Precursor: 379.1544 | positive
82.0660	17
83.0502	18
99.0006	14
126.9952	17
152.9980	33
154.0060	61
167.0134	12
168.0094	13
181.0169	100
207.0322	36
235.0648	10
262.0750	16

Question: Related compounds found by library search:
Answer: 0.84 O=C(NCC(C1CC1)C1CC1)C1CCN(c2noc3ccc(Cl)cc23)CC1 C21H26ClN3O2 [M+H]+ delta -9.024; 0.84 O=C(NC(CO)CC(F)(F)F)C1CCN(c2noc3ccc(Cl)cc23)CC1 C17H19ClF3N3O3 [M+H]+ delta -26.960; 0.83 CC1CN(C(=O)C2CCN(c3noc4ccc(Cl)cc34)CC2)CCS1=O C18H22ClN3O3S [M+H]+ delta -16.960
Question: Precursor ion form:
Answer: [M+H]+
Question: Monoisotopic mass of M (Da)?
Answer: 378.1459
Question: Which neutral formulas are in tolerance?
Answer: C18H23ClN4O3 (+3.3 ppm), C18H20F2N4O3 (-8.5 ppm), C10H28FN6O2PS2 (+9.1 ppm), C19H26N2O2S2 (+9.4 ppm), C11H28ClN4O6P (+9.6 ppm); 118 CHNOPSFCl formulas within 10 ppm
Question: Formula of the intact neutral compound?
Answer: C18H23ClN4O3
Question: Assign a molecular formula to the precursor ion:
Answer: C18H24ClN4O3+
Question: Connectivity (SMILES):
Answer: CC(C)(CC(N)=O)NC(=O)C1CCN(c2noc3ccc(Cl)cc23)CC1
Question: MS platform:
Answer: Bruker timsTOF Pro 2
Question: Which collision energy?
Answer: 60 eV
Question: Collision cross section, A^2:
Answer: 185.7
